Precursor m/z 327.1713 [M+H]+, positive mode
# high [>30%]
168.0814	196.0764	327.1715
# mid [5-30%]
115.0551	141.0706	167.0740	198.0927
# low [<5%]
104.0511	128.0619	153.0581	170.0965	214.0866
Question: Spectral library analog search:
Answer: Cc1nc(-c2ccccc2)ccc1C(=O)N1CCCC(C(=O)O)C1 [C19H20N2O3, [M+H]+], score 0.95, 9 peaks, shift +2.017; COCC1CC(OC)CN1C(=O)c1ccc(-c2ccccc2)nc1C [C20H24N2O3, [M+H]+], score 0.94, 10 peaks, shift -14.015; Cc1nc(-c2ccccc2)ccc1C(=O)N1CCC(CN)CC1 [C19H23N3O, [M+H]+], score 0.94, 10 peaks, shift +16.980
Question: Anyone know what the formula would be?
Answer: C19H22N2O3
Question: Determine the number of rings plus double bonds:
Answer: 10
Question: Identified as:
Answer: [(2S,4S)-4-methoxy-1-(2-methyl-6-phenylpyridine-3-carbonyl)pyrrolidin-2-yl]methanol
Question: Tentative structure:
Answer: c1ccccc1-c1ccc(C(=O)N2CC(OC)CC2CO)c(C)n1
Question: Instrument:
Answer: Bruker timsTOF Pro 2
Question: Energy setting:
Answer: 20/40/60 eV combined
Question: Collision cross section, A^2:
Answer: 181.2
